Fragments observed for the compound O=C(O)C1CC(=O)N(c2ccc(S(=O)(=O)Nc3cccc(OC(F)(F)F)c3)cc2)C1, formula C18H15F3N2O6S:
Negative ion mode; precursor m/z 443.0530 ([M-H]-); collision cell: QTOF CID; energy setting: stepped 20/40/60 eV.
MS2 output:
443.0533 (int. 100) C18H14F3N2O6S-
343.0363 (int. 85)
399.0628 (int. 47) C17H14F3N2O4S-
159.0687 (int. 28) C10H9NO-
118.0292 (int. 19) C7H4NO-
181.9909 (int. 14)
99.0086 (int. 10)
84.9898 (int. 9) CF3O-
175.0245 (int. 5)
357.0128 (int. 4)
175.0642 (int. 4) C10H9NO2-
134.0239 (int. 3)
Collision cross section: 201.8
